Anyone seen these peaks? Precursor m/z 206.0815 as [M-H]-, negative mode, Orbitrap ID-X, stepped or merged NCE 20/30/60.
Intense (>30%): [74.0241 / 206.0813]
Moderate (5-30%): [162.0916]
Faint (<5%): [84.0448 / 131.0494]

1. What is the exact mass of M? 207.0895
2. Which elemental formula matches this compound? C11H13NO3
3. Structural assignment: O=C(O)CNC(=O)CCc1ccccc1
4. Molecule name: Phenylpropionylglycine
